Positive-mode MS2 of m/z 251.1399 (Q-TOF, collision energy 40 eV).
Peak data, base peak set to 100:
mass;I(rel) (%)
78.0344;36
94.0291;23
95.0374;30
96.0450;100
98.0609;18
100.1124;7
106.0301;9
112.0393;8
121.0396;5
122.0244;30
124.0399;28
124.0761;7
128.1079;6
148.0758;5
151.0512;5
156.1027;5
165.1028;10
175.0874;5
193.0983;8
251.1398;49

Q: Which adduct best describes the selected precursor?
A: [M+H]+
Q: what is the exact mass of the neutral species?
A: 250.1317
Q: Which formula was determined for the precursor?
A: C13H19N2O3+
Q: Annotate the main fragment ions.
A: 165.1028 C9H13N2O+, 124.0399 C6H6NO2+, 122.0244 C6H4NO2+, 98.0609 C5H8NO+, 96.0450 C5H6NO+, 95.0374 C5H5NO+, 94.0291 C5H4NO+, 78.0344 C5H4N+
Q: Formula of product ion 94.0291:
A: C5H4NO+
Q: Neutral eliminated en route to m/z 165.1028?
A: C4H6O2
Q: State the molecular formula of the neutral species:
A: C13H18N2O3
Q: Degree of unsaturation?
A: 6
Q: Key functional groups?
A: amide; pyridine; morpholine
Q: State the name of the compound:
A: 4-[(5S)-2,2,5-trimethylmorpholine-4-carbonyl]-1,2-dihydropyridin-2-one
Q: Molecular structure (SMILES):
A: CC1COC(C)(C)CN1C(=O)c1cc[nH]c(=O)c1
